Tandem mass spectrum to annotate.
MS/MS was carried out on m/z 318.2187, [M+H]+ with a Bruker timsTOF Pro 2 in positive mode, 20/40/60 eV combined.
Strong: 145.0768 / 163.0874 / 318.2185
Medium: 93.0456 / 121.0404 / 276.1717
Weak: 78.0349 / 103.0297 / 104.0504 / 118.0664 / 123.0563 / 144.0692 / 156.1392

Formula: C18H27N3O2
Smiles: CCOC1CC2(CCN(C(=O)c3cccnc3NC(C)C)C2)C1
